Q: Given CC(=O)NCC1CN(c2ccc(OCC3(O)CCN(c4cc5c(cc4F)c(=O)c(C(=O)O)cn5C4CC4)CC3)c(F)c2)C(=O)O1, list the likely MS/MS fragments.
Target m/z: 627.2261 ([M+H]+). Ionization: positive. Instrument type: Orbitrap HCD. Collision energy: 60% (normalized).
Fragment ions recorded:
mz,intensity
127.0426,409
164.0508,342
188.0873,261
201.0950,382
217.0413,572
243.0587,275
257.1099,213
259.1369,490
261.0792,211
273.0677,494
275.0836,307
283.0888,855
286.1483,497
287.1206,347
301.0997,918
314.1438,665
315.1509,339
325.1357,379
343.1467,999
359.1407,255
